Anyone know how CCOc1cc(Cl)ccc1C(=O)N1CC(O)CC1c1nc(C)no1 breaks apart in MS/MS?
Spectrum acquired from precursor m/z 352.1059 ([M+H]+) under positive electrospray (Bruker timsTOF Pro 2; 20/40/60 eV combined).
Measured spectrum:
# high (over 30%)
154.990 155.027 183.021
# mid (5 to 30%)
91.055 99.000 120.058 126.995 165.011
# low (up to 5%)
119.050 127.032
